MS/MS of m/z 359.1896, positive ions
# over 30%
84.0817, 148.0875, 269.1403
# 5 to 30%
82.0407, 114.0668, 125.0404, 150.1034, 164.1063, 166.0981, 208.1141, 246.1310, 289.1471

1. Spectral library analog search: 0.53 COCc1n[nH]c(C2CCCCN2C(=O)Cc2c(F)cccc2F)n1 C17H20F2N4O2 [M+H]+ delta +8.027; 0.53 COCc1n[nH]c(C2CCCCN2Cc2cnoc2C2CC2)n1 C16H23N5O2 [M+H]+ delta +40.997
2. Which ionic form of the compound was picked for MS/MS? [M+H]+
3. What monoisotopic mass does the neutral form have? 358.1816
4. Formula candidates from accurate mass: C19H32ClO2P (-1.5 ppm), C16H24F2N4O3 (+1.9 ppm), C14H30O10 (-4.4 ppm), C18H31ClN2OS (-6.3 ppm); 58 CHNOPSFCl formulas within 10 ppm
5. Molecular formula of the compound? C16H24F2N4O3
6. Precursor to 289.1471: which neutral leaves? C4H6O
7. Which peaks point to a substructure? 84.0817 = tetrahydropyridinium (piperidine type)
8. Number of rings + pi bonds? 6
9. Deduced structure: COCc1n[nH]c(C2CCCCN2C(=O)C(F)(F)C2(O)CCCC2)n1
10. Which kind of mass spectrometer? Bruker timsTOF Pro 2
11. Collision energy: 40 eV
12. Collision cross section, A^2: 180.2
